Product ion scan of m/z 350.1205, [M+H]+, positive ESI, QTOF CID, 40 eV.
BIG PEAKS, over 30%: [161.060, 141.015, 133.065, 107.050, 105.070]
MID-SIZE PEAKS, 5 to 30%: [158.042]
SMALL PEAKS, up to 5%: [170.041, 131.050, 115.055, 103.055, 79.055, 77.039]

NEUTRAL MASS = 349.1126
FORMULA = C18H17F2NO4
GROUPS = ester, amide, phenol, methoxy, benzene ring, aryl fluoride
SMILES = COC(=O)C(CNC(=O)c1c(F)cccc1F)Cc1ccc(O)cc1
